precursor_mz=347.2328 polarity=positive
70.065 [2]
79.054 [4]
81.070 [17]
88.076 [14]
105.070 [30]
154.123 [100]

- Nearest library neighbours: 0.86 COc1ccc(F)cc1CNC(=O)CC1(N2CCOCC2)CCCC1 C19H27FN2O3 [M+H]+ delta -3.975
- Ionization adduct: [M+H]+
- Monoisotopic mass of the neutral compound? 346.2256
- what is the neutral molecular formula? C20H30N2O3
- Major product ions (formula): 154.123 C9H16NO+, 105.070 C8H9+, 88.076 C4H10NO+, 81.070 C6H9+, 79.054 C6H7+
- what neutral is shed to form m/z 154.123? C11H15NO2
- Predicted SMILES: COCc1cccc(CNC(=O)CC2(N3CCOCC3)CCCC2)c1
- Instrument: Orbitrap ID-X
- Collision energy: 60% (normalized)
